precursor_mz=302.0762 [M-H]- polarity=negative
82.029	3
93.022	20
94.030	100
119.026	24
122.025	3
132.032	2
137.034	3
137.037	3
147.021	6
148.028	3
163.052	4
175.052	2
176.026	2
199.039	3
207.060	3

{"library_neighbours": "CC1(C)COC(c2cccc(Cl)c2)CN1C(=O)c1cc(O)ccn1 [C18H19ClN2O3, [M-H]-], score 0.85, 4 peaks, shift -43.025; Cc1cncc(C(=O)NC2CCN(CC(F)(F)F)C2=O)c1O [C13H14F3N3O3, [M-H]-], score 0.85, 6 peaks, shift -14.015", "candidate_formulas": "C12H12F3N3O3 (+1.3 ppm), C10H9N9O3 (+2.1 ppm), C9H22ClN3O2S2 (-2.4 ppm); 48 CHNOPSFCl formulas within 10 ppm", "formula": "C12H12F3N3O3", "precursor_ion": "C12H11F3N3O3-", "fragments": "163.052 C8H7N2O2-, 148.028 C7H4N2O2-, 119.026 C6H3N2O-, 94.030 C5H4NO-, 93.022 C5H3NO-", "smiles": "O=C(NC1CCN(CC(F)(F)F)C1=O)c1cncc(O)c1", "instrument": "Bruker timsTOF Pro 2", "collision_energy": "60 eV", "ccs": "169.5"}
